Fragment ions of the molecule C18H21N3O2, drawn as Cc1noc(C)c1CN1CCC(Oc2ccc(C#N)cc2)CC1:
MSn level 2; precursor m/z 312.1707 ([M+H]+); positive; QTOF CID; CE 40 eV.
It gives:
peak 68.0511 19
peak 82.0662 2
peak 84.0825 10
peak 110.0611 100
peak 203.1182 5
CCS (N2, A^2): 185.8
